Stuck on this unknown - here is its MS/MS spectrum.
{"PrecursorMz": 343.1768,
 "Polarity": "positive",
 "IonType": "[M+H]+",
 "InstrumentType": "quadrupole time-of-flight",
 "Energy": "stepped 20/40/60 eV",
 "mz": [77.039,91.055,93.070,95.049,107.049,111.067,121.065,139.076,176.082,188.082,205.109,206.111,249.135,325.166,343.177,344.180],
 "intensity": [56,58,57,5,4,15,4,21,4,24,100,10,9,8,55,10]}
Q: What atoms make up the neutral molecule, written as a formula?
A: C18H22N4O3
Q: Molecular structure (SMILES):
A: O=C(NCc1nc(COc2ccccc2)n[nH]1)C1CC12CCOCC2
